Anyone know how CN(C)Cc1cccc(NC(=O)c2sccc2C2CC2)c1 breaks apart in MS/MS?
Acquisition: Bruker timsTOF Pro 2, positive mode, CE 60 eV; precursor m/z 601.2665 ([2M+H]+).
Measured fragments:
123.024;9
132.045;100
172.078;17
182.061;7
194.098;11
204.084;13
210.091;9
214.031;17
222.091;72
256.080;38
301.135;7
Ion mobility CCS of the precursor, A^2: 235.5
